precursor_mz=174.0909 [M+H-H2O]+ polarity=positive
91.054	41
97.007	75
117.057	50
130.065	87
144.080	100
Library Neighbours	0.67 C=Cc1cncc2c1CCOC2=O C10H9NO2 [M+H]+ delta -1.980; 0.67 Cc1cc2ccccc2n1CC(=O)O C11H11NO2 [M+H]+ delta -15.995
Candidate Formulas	C6H14ClN5 (+2.2 ppm), C11H13NO2 (-2.3 ppm)
Formula	C11H13NO2
Precursor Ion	C11H12NO+
Fragments	144.080 C10H10N+; 130.065 C9H8N+; 117.057 C8H7N+; 97.007 C8H+; 91.054 C7H7+
Rdbe	6
Smiles	CN1CC(CC(=O)O)c2ccccc21
Instrument	Orbitrap ID-X
Collision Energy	NCE 60
